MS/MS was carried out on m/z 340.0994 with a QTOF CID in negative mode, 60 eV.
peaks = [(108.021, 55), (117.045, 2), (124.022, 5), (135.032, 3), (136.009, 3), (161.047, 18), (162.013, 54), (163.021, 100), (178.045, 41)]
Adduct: [M-H]-
Formula: C15H15N7OS
Fragments: 178.045 C8H8N3S-; 162.013 C7H4N3S-; 161.047 C7H5N4O-
Smiles: n1nc2c(=O)[nH]ccn2c1C(C)Nc1ncnc2sc(CC)cc12
